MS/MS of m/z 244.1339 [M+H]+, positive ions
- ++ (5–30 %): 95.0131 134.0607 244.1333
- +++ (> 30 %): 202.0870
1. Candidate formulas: C8H17N7S (0.0 ppm), C10H20F3NS (-1.0 ppm), C12H18FNO3 (-1.8 ppm), C15H17NO2 (+2.9 ppm); 10 CHNOPSFCl formulas within 10 ppm
2. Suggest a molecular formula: C15H17NO2
3. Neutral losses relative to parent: C3H6 (propene) to 202.0870
4. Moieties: amide; benzene ring; furan
5. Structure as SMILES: Cc1cccc(C(C)C)c1NC(=O)c1ccoc1
6. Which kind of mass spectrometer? Bruker timsTOF Pro 2
7. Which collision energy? 20 eV
8. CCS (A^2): 154.3
